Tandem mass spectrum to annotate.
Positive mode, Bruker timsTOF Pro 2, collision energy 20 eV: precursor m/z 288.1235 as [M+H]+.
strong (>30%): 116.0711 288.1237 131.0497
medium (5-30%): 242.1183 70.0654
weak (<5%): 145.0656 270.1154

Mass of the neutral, [M+H]+ basis: 288.1235 - 1.0073 = 287.1162 Da
A 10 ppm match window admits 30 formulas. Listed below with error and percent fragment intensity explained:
C7H19FN5O4P +1.2 ppm, 99%
C16H17NO4 +1.6 ppm, 99%
C10H18N5O3P +5.2 ppm, 99%
Parsimony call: C16H17NO4 (+1.6 ppm, RDBE 9) beats C10H18N5O3P, which covers the fragments equally but needs more heteroatom kinds.
Assigned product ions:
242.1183 C15H16NO2+, loss of formic acid (or H2O + CO) (CH2O2)
131.0497 C9H7O+, loss of C7H11NO3
116.0711 C5H10NO2+, loss of C11H8O2
70.0654 C4H8N+, loss of C12H10O4; pyrrolinium (proline/pyrrolidine immonium)
Which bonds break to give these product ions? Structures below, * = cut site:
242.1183 *C1CCCN1C(=O)CCc1cc2ccccc2o1
131.0497 *Cc1cc2ccccc2o1
116.0711 *N1CCCC1C(=O)O
70.0654 *C1CCCN1*
Correct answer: O=C(O)C1CCCN1C(=O)CCc1cc2ccccc2o1 with formula C16H17NO4
